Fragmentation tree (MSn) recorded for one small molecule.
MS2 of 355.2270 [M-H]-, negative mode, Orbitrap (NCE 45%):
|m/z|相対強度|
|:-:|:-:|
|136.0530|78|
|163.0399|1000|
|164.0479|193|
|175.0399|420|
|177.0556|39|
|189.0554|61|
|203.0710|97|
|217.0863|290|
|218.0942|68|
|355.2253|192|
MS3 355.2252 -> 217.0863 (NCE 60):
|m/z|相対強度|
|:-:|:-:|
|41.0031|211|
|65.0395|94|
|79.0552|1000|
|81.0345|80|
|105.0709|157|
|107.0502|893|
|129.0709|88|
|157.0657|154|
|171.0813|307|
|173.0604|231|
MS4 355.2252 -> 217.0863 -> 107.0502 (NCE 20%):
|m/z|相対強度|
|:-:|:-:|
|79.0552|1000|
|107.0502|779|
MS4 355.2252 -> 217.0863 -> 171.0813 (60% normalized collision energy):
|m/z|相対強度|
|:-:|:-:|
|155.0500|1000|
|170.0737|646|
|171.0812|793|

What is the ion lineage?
C23H31O3- -(C10H18)-> C13H13O3- -(C6H6O2)-> C7H7O-
C23H31O3- -(C10H18)-> C13H13O3- -(CH2O2)-> C12H11O-
Formula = C23H32O3
Name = Ilicicolin B
Smiles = CC(C)=CCCC(C)=CCCC(C)=CCc1c(O)cc(C)c(C=O)c1O
Reported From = Neonectria coccinea, Nectria selenosporii, Albatrellus ovinus
